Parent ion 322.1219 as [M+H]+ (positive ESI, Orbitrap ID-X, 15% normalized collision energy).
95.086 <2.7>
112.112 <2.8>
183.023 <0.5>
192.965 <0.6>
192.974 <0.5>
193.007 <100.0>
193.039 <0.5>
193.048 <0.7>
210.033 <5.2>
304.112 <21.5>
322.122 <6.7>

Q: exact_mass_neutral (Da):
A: 321.1147
Q: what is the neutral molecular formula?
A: C15H19N3O3S
Q: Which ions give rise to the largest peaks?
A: 304.112 C15H18N3O2S+; 210.033 C8H8N3O2S+; 193.007 C8H5N2O2S+
Q: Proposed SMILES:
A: c1cc2c(=O)n(CC(=O)NCC3(O)CCCCC3)cnc2s1
